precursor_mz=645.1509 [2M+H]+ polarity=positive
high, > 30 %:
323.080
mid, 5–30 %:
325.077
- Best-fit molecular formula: C15H15ClN2O4
- Instrument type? Bruker timsTOF Pro 2
- Which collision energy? 20 eV
- CCS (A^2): 239.7
